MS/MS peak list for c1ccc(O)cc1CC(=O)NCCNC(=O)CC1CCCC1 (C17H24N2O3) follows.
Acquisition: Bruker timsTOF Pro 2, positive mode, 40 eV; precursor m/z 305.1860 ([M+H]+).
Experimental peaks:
Minor (≤ 5 %): 153.139 [C9H17N2+]
Intermediate (5–30 %): 83.086 [C6H11+]	134.060 [C8H8NO+]	177.102 [C10H13N2O+]
Dominant (> 30 %): 178.087 [C10H12NO2+]	107.049 [C7H7O+]	154.123 [C9H16NO+]
